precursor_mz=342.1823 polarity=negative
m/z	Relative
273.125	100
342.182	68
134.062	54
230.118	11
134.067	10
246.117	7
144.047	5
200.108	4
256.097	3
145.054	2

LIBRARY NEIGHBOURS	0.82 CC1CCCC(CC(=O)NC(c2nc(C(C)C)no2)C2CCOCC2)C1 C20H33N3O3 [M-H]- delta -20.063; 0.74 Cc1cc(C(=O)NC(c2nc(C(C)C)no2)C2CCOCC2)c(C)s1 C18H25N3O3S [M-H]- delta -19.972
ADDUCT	[M-H]-
FORMULA	C19H25N3O3
PRECURSOR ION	C19H24N3O3-
RDBE	9
SMILES	Cc1ccccc1C(=O)NC(c1nc(C(C)C)no1)C1CCOCC1
INSTRUMENT	Bruker timsTOF Pro 2
COLLISION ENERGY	20 eV
CCS	190.7
